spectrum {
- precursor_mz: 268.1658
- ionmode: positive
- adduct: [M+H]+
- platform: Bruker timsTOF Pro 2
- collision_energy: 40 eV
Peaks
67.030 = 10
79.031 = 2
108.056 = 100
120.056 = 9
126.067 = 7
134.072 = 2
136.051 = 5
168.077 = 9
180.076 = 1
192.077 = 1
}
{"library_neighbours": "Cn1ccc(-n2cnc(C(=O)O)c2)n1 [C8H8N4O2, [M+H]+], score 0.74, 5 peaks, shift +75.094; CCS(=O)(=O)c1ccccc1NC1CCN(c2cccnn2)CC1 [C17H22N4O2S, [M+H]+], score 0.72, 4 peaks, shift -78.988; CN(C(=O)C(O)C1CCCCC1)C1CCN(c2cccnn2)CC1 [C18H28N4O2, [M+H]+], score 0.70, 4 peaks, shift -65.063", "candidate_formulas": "C13H21N3O3 (+0.9 ppm), C11H26NO4P (-5.3 ppm), C13H24ClF2N (+7.4 ppm), C13H21F4N (-9.3 ppm); 10 CHNOPSFCl formulas within 10 ppm", "formula": "C13H21N3O3", "fragments": "168.077 C7H10N3O2+, 136.051 C6H6N3O+, 126.067 C5H8N3O+, 120.056 C6H6N3+, 108.056 C5H6N3+", "smiles": "COC(=O)c1cc(C)nc(NC(CO)C(C)(C)C)n1"}
